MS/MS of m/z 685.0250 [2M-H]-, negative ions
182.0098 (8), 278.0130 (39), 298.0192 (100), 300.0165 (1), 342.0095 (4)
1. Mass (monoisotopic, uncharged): 343.0160
2. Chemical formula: C11H12F3NO4S2
3. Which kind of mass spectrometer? Bruker timsTOF Pro 2
4. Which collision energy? 40 eV
5. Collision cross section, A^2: 222.0
